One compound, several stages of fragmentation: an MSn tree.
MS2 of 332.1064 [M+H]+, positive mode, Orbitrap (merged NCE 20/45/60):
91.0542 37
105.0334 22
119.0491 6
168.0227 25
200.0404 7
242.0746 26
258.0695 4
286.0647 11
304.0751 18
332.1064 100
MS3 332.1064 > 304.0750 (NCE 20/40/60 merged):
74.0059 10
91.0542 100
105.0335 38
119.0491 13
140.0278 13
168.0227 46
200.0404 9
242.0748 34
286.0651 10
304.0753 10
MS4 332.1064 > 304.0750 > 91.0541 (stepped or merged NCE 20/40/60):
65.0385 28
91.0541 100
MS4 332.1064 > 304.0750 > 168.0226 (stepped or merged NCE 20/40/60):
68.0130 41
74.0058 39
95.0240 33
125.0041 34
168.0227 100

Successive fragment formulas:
C16H18N3O3S+ -(C2H4)-> C14H14N3O3S+ -(C7H7N3O3S)-> C7H7+
C16H18N3O3S+ -(C2H4)-> C14H14N3O3S+ -(C8H8O2)-> C6H6N3OS+
- What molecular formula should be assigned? C16H17N3O3S
- Structural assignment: c1nc(SC)nc(NCC(=O)c2ccccc2)c1C(=O)OCC
